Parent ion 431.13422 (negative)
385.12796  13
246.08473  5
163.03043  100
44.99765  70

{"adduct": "[M+HCOO]-", "formula": "C17H18F4N4O2", "fragments": "385.12796 C17H17F4N4O2-", "rdbe": "9", "smiles": "O=C(NCC(F)(F)F)C1CCN(Cc2noc(-c3ccc(F)cc3)n2)CC1", "name": "1-{[5-(4-fluorophenyl)-1,2,4-oxadiazol-3-yl]methyl}-N-(2,2,2-trifluoroethyl)piperidine-4-carboxamide", "instrument": "Orbitrap ID-X", "collision_energy": "20% (normalized)"}
